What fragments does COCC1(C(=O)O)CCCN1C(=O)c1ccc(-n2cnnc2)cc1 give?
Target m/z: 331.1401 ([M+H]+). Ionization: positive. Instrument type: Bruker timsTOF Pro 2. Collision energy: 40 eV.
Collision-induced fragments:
145.0638 -> I=100
287.1507 -> I=80
255.1243 -> I=65
303.1453 -> I=42
227.1297 -> I=38
145.0399 -> I=30
159.0795 -> I=29
172.0505 -> I=19
